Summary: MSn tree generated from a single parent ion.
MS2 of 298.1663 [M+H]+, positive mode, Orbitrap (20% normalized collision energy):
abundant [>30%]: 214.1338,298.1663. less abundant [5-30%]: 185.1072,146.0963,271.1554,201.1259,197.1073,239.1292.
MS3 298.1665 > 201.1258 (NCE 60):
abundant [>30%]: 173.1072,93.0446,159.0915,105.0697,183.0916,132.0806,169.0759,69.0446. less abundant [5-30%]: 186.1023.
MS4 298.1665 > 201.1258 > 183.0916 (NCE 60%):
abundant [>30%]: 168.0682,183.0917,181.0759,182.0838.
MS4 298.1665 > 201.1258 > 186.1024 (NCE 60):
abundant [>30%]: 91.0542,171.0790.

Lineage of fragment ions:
C16H20N5O+ -(C4H5N2O)-> C12H15N3+ -(H4N)-> C12H11N2+
C16H20N5O+ -(C4H5N2O)-> C12H15N3+ -(CH3)-> C11H12N3+
formula	C16H19N5O
smiles	Cc1ccc(C)c(-n2ncc(NCc3noc(C)n3)c2C)c1
